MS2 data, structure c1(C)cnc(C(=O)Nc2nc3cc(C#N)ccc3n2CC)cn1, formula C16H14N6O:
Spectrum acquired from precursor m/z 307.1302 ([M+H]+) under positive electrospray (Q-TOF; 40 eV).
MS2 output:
93.045: 1.00
95.061: 0.31
213.078: 0.26
185.046: 0.24
195.067: 0.11
66.034: 0.10
121.041: 0.07
160.052: 0.02
